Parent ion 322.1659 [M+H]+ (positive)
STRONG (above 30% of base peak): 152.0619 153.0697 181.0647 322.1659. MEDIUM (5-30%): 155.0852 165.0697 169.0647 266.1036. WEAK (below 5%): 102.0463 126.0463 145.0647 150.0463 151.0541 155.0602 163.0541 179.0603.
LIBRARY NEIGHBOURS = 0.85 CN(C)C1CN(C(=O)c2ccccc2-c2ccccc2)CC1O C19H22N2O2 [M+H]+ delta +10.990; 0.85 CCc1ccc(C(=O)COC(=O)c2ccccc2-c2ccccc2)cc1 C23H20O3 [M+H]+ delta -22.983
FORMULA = C18H19N5O
NEUTRAL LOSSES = C4H8 (butene) to 266.1036
RDBE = 12
SMILES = CCCCn1nnc(NC(=O)c2ccc(-c3ccccc3)cc2)n1
INSTRUMENT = Orbitrap ID-X, MSn scans merged into one pseudo-MS2
COLLISION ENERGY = NCE 20/30/40/60 merged
